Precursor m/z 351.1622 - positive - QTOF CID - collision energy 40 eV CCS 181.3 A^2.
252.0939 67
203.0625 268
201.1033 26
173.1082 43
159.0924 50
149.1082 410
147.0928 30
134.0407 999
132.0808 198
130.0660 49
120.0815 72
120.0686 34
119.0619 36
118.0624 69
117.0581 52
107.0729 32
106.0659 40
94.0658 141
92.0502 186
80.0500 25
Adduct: [M+H]+
Candidate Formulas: C20H19FN4O (+1.8 ppm), C13H16F2N10 (+6.2 ppm), C15H28ClN2O3P (+6.6 ppm), C15H26O9 (-7.9 ppm), C9H25ClF2N8S (-8.6 ppm); 63 CHNOPSFCl formulas within 10 ppm
Formula: C20H19FN4O
Fragments: 252.0939 C15H11FN3+; 203.0625 C11H8FN2O+; 134.0407 C8H5FN+; 132.0808 C9H10N+; 120.0686 C7H8N2+
Name: 5-({[(2S,3R)-1-cyclopropyl-5-oxo-2-(pyridin-3-yl)pyrrolidin-3-yl]amino}methyl)-2-fluorobenzonitrile
Smiles: N#Cc1cc(CNC2CC(=O)N(C3CC3)C2c2cccnc2)ccc1F
